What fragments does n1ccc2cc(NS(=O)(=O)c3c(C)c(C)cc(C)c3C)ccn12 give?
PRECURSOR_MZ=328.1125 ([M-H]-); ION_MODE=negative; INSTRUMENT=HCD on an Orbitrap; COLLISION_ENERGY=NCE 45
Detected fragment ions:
130.0404 11
131.0481 100
132.0560 8
149.0964 3
195.0099 7
223.1232 6
264.1496 12
328.1116 25
